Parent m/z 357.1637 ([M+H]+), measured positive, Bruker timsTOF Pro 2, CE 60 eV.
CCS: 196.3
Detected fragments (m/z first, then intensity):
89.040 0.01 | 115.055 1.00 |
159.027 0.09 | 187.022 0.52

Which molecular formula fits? C20H24N2O2S. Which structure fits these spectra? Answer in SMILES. CC(C)(C)C1NC(=O)CCC1NC(=O)c1ccc(-c2ccccc2)s1.
